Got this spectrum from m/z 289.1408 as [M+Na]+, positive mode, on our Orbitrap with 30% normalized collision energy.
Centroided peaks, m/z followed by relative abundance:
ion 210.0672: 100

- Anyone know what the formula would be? C15H22O4
- Determine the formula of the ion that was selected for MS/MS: C15H22NaO4+
- How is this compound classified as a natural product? Polyketides > Aromatic polyketides > Simple aromatic polyketides
- Enter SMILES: c1(OCC=C(C)C)cc(CO)c(CO)c(OC)c1C
- Identity: Zinniol
- What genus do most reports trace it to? Alternaria
